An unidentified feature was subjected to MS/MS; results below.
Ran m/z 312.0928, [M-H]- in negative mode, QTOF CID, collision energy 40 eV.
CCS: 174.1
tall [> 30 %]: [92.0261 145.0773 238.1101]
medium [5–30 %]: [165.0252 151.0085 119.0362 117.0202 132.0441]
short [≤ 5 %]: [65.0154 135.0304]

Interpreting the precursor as [M-H]- gives M = 312.0928 + 1.0073, i.e. 313.1001 Da.
formula_candidates=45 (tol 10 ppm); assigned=C15H15N5OS; error=+1.1 ppm; rdbe=11
How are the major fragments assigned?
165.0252 C6H5N4S-, loss of C9H9NO
151.0085 C5H3N4S-, loss of C10H11NO
119.0362 C5H3N4-, loss of C10H11NOS
117.0202 C5HN4-, loss of C10H13NOS
92.0261 C4H2N3-, loss of C11H12N2OS
Substructure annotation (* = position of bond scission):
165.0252 *CSc1ncc(C#N)c(N)n1
151.0085 *Sc1ncc(C#N)c(N)n1
119.0362 *c1ncc(C#N)c(N)n1
117.0202 *c1ncc(C#N)c(N)n1
Hence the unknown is Cc1ccc(NC(=O)CSc2ncc(C#N)c(N)n2)cc1C, corresponding to C15H15N5OS.
